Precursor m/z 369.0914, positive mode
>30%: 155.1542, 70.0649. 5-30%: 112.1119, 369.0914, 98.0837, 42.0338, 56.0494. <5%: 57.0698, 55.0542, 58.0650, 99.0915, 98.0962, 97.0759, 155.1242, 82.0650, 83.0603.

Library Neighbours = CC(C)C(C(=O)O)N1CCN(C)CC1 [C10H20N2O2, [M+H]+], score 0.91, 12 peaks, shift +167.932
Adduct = [M+H]+
Formula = C15H21BrN4O2
Fragments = 155.1542 C9H19N2+; 112.1119 C7H14N+; 70.0649 C4H8N+
Smiles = CC(C)CN1CCN(Cc2nnc(-c3ccc(Br)o3)o2)CC1
Instrument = Orbitrap ID-X, MSn scans merged into one pseudo-MS2
Collision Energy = merged NCE 20/30/40/60
